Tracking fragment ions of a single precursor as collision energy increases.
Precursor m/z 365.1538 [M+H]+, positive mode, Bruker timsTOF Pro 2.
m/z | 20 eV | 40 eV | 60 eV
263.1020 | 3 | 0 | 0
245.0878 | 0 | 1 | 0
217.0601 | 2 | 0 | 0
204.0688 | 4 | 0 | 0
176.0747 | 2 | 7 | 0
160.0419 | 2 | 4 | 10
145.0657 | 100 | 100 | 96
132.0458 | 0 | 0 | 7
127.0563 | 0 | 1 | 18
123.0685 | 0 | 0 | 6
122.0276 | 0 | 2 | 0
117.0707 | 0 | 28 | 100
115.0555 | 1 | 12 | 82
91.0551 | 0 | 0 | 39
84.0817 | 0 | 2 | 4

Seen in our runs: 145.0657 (C10H9O+) tops the low-energy scan, 117.0707 (C9H9+) tops the high-energy scan.
Question: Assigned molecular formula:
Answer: C18H24N2O4S
Question: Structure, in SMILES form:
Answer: CCS(=O)(=O)N1CCC(C(=O)NC(C)c2cc3ccccc3o2)CC1
Question: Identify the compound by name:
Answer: N-[1-(1-benzofuran-2-yl)ethyl]-1-(ethanesulfonyl)piperidine-4-carboxamide
